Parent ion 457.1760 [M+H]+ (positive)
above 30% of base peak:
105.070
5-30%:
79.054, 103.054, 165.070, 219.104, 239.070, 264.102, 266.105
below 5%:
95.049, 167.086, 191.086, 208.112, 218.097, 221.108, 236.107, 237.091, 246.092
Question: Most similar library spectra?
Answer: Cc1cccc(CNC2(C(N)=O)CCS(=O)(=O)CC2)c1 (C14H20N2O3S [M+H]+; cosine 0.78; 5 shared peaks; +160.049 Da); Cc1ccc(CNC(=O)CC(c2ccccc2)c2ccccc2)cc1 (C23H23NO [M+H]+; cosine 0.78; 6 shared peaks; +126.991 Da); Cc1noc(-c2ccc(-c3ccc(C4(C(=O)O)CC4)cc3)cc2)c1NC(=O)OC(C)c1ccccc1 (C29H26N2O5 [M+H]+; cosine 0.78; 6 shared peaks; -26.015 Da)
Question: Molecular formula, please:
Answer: C27H24N2O5
Question: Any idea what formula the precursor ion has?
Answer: C27H25N2O5+
Question: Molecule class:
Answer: Benzenoids > Benzene and substituted derivatives > Biphenyls and derivatives
Question: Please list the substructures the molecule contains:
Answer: carboxylic acid; carbamate; benzene ring
Question: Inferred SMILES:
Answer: Cc1noc(-c2ccc(-c3ccc(CC(=O)O)cc3)cc2)c1NC(=O)OC(C)c1ccccc1
Question: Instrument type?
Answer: Orbitrap ID-X
Question: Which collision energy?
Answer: NCE 60
